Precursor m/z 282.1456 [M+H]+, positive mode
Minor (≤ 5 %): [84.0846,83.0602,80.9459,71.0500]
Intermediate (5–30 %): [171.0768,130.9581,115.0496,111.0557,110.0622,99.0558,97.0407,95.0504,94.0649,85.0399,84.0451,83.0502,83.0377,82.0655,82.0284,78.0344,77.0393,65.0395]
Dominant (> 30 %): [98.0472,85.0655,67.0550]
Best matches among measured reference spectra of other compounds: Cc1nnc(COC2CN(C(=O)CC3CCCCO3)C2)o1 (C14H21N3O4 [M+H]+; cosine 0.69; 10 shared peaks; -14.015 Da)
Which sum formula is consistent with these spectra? C13H19N3O4
Write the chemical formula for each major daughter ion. 98.0472 C4H6N2O+; 97.0407 C4H5N2O+; 85.0655 C5H9O+; 82.0284 C4H4NO+; 67.0550 C5H7+
Detected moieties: amide
Give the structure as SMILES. Cc1nnc(COC2CN(C(=O)C3CCCOC3)C2)o1
MS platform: Bruker timsTOF Pro 2
Collision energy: 60 eV
Collision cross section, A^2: 161.6
